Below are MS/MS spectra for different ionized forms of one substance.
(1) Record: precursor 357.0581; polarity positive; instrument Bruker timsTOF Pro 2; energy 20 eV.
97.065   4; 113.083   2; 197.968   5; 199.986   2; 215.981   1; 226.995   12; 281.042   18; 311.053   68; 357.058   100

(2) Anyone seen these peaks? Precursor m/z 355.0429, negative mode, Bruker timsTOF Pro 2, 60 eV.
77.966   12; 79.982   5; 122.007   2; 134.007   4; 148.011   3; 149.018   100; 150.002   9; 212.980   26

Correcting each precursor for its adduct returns 356.0508 from 357.0581 as [M+H]+, 356.0502 from 355.0429 as [M-H]-.
1. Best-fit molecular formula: C14H16N2O5S2
2. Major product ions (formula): from the [M-H]- precursor, 212.980 C7H5N2O2S2-, 134.007 C7H4NS-, 79.982 H2NO2S-, 77.966 NO2S-
3. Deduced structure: O=C(O)C1(CNS(=O)(=O)c2cnc3ccsc3c2)CCOCC1
4. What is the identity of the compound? 4-({thieno[3,2-b]pyridine-6-sulfonamido}methyl)oxane-4-carboxylic acid
